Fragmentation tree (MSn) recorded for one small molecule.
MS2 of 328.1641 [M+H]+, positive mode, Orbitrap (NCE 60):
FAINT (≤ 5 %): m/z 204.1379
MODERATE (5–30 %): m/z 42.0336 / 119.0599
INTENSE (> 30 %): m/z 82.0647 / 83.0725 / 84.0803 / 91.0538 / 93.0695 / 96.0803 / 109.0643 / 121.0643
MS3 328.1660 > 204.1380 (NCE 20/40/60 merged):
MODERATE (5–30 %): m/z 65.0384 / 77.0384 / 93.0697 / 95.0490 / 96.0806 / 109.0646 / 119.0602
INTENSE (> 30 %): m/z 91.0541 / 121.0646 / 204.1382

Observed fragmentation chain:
C18H22N3O3+ -(C5H4N2O2)-> C13H18NO+
formula	C18H21N3O3
smiles	Cc1cccc(OCC(=O)N2CCC(Oc3cnccn3)CC2)c1
